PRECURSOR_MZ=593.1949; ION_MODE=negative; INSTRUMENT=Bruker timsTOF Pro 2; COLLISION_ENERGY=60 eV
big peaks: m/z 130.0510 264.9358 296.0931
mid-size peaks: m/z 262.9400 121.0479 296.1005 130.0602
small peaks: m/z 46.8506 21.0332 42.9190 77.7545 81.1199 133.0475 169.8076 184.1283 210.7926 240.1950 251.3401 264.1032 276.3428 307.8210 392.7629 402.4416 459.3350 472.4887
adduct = [2M-H]-
formula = C14H16FNO5
fragments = 130.0510 C5H8NO3-
rdbe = 7
groups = carboxylic acid; amide; benzene ring; aryl fluoride
smiles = O=C(O)CC(NC(=O)C1COCCO1)c1ccc(F)cc1
name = 3-[(1,4-dioxan-2-yl)formamido]-3-(4-fluorophenyl)propanoic acid
